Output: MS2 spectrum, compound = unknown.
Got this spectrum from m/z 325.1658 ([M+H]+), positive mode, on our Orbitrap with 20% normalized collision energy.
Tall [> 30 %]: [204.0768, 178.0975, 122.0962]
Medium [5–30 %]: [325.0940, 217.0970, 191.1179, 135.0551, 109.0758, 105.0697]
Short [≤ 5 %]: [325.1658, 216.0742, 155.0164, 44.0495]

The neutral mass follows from [M+H]+ as 325.1658 - 1.0073 = 324.1585 Da.
Only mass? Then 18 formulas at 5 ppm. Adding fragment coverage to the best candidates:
C18H20N4O2 -0.3 ppm, 98%
C13H21ClN8 +2.3 ppm, 66%
C15H21FN4O3 -3.8 ppm, 98%
C11H17FN10O +4.4 ppm, 68%
Rather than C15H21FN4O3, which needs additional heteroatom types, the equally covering C18H20N4O2 is selected (-0.3 ppm, RDBE 11).
Fragments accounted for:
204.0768 C10H10N3O2+, loss of C8H11N
191.1179 C11H15N2O+, loss of C7H6N2O
178.0975 C9H12N3O+, loss of C9H9NO
135.0551 C7H7N2O+, loss of C11H14N2O
122.0962 C8H12N+, loss of C10H9N3O2
105.0697 C8H9+, loss of C10H12N4O2
44.0495 C2H6N+, loss of C16H15N3O2
Each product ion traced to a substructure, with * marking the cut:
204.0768 *C(=O)NCCn1cc(-c2ccco2)cn1
191.1179 *CCNC(=O)NCCc1ccccc1
178.0975 *NCCn1cc(-c2ccco2)cn1
135.0551 *n1cc(-c2ccco2)cn1
Note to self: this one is O=C(NCCc1ccccc1)NCCn1cc(-c2ccco2)cn1, C18H20N4O2.
